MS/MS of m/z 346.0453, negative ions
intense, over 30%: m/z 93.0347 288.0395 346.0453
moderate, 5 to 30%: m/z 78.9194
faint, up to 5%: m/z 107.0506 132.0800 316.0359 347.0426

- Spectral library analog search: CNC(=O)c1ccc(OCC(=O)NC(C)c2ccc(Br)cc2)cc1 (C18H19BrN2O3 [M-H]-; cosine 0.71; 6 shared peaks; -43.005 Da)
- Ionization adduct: [M-H]-
- Assigned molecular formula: C17H18BrNO2
- Give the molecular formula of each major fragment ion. 316.0359 C16H15BrNO-, 288.0395 C15H15BrN-, 93.0347 C6H5O-, 78.9194 Br-
- Any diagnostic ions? 78.9194 = bromide
- Which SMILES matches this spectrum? CCC(NC(=O)COc1ccccc1)c1ccc(Br)cc1
- Compound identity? N-[1-(4-bromophenyl)propyl]-2-phenoxyacetamide
- Instrument: Bruker timsTOF Pro 2
- Collision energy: 20/40/60 eV combined
- CCS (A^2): 175.4
